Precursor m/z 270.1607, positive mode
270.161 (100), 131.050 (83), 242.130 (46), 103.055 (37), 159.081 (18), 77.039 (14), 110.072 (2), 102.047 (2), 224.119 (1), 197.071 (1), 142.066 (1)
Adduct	[M+H]+
Neutral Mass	269.1528
Candidate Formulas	C16H19N3O (+2.3 ppm), C14H24NO2P (-3.9 ppm), C8H23N5O3S (+4.7 ppm), C11H19F4N3 (+7.1 ppm), C9H16FN9 (+8.0 ppm); 11 CHNOPSFCl formulas within 10 ppm
Formula	C16H19N3O
Fragments	242.130 C14H16N3O+, 131.050 C9H7O+, 103.055 C8H7+
Smiles	CCn1cc(NC(=O)c2ccc(C3CCC3)cc2)cn1
Instrument	Bruker timsTOF Pro 2
Collision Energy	stepped 20/40/60 eV
Ccs	175.1
